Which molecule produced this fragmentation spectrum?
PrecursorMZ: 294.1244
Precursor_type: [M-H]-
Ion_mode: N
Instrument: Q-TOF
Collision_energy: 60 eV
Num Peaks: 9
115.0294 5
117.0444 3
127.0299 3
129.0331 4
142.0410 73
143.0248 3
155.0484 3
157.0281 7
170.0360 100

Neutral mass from [M-H]-: 294.1244 + 1.0073 = 295.1317 Da.
Mass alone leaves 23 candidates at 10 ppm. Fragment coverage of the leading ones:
C17H17N3O2 -1.4 ppm, 100%
C12H18ClN7 +1.5 ppm, 100%
C13H13N9 +7.7 ppm, 100%
The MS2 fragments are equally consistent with C17H17N3O2 and with C13H13N9; C17H17N3O2 is the formula (-1.4 ppm, RDBE 11).
Here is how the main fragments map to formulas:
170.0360 C9H4N3O-, loss of C8H12O
143.0248 C8H3N2O-, loss of C9H13NO
142.0410 C8H4N3-, loss of C9H12O2
127.0299 C8H3N2-, loss of C9H13NO2
115.0294 C7H3N2-, loss of C10H13NO2
Substructures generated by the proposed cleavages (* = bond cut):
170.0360 *N1CC(=O)Nc2ccc(C#N)cc21
143.0248 *C(=O)Nc1ccc(C#N)cc1*
115.0294 *Nc1ccc(C#N)cc1*
With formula C17H17N3O2, the structure that explains the spectrum is N#Cc1ccc2c(c1)N(C(=O)CC1CCC3CC13)CC(=O)N2.
